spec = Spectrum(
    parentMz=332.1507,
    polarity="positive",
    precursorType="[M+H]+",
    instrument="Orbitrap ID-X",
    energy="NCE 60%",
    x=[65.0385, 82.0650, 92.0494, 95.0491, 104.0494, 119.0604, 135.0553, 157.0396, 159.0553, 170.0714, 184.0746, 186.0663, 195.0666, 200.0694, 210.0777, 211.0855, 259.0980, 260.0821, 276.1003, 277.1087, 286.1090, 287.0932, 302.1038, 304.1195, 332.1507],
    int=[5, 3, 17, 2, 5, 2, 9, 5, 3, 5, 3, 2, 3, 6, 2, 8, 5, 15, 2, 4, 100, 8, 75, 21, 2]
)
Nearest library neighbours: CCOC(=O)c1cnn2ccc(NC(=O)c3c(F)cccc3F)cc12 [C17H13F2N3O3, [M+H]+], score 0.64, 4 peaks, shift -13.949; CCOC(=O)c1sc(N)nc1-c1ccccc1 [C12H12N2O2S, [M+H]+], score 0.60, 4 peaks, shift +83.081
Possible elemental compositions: C19H17N5O (+0.3 ppm), C15H22FNO6 (+0.9 ppm), C11H27ClN3O4P (+2.0 ppm), C8H20ClF2N9O (-4.0 ppm), C9H23FN5O5P (+4.0 ppm); 22 CHNOPSFCl formulas within 5 ppm
From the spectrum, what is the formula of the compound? C19H17N5O
The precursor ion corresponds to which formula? C19H18N5O+
Peak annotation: 304.1195 C17H14N5O+; 302.1038 C17H12N5O+; 287.0932 C17H11N4O+; 286.1090 C17H12N5+; 104.0494 C7H6N+; 92.0494 C6H6N+; 65.0385 C5H5+
Compound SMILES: CCOc1ccccc1Nc1ncnc2c1cnn2-c1ccccc1
